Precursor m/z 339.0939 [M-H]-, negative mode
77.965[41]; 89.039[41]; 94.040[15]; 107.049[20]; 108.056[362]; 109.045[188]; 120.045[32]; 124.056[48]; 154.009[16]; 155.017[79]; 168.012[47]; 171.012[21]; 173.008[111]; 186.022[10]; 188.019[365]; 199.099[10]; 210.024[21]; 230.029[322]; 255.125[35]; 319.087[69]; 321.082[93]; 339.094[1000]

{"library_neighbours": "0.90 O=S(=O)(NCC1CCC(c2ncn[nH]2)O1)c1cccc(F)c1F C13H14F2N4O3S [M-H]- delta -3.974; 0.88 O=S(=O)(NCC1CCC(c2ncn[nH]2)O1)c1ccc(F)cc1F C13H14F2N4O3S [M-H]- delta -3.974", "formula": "C14H17FN4O3S", "smiles": "O=S(=O)(NCC1CCC(c2ncn[nH]2)O1)c1cccc(C)c1F", "name": "2-fluoro-3-methyl-N-{[(2R,5S)-5-(1H-1,2,4-triazol-5-yl)oxolan-2-yl]methyl}benzene-1-sulfonamide", "instrument": "Bruker timsTOF Pro 2", "collision_energy": "20/40/60 eV combined", "ccs": "173.9"}
